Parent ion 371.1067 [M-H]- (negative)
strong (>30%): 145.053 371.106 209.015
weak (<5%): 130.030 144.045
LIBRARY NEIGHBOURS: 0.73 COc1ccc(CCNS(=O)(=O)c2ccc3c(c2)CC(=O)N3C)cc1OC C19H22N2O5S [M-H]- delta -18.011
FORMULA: C19H20N2O4S
FRAGMENTS: 209.015 C9H7NO3S-, 145.053 C9H7NO-, 130.030 C8H4NO-
SMILES: Cc1ccc2c(c1)N(S(=O)(=O)c1ccc3c(c1)CC(=O)N3C)CC(C)O2
INSTRUMENT: Bruker timsTOF Pro 2
COLLISION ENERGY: stepped 20/40/60 eV
CCS: 186.6
